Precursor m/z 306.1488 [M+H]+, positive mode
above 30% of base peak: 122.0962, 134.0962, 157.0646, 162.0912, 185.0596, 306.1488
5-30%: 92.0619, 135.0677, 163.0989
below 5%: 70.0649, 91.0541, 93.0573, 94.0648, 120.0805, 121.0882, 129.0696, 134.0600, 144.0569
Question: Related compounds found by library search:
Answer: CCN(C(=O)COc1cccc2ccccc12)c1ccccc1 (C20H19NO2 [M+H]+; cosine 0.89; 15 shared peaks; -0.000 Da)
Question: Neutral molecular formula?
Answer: C20H19NO2
Question: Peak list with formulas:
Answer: 185.0596 C12H9O2+; 162.0912 C10H12NO+; 157.0646 C11H9O+; 134.0962 C9H12N+; 122.0962 C8H12N+
Question: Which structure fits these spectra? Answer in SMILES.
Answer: CCN(C(=O)COc1ccc2ccccc2c1)c1ccccc1
Question: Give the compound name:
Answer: N-ethyl-2-(2-naphthyloxy)-N-phenylacetamide
Question: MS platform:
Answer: Orbitrap ID-X
Question: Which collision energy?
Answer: 20% (normalized)
